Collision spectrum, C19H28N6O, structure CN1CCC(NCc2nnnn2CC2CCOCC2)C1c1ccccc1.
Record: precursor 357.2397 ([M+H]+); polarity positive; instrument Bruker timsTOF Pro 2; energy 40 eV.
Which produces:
158.097 100 C11H12N+
146.097 99 C10H12N+
160.111 53
132.081 52 C9H10N+
189.139 41 C12H17N2+
117.064 27
131.075 26 C9H9N+
129.070 19 C10H9+
144.081 16 C10H10N+
91.055 12 C7H7+
99.081 11 C6H11O+
130.067 10 C9H8N+
